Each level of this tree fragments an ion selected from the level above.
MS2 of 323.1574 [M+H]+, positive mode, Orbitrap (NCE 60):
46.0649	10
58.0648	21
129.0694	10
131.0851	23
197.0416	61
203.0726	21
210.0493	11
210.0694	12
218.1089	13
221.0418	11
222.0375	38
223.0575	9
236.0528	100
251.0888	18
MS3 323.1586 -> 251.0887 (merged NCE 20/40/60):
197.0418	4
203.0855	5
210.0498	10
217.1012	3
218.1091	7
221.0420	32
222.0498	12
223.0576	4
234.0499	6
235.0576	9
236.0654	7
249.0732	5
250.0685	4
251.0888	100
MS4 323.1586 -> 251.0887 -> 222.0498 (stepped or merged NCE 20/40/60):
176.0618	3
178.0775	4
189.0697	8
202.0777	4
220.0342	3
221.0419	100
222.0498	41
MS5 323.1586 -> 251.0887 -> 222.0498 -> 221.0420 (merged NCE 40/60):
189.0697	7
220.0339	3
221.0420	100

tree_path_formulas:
C20H23N2S+ -(C3H8N2)-> C17H15S+ -(C2H5)-> C15H10S+ -(H)-> C15H9S+
Question: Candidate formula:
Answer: C20H22N2S
Question: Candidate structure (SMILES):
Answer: CN(C)CCCC1c2ccccc2Sc2ccccc2C1C#N
